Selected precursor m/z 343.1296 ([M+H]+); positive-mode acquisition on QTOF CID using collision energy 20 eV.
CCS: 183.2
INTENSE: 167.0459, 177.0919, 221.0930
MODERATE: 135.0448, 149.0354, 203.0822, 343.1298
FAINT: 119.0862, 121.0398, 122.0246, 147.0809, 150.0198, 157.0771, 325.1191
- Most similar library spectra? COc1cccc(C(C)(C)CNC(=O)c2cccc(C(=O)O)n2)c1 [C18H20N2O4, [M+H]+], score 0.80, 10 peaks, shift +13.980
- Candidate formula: C18H18N2O5
- Assign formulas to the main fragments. 221.0930 C11H13N2O3+; 203.0822 C11H11N2O2+; 177.0919 C11H13O2+; 167.0459 C7H7N2O3+; 149.0354 C7H5N2O2+
- Structural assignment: CC(C)(CNC(=O)c1cccc(C(=O)O)n1)c1ccc2c(c1)OCO2
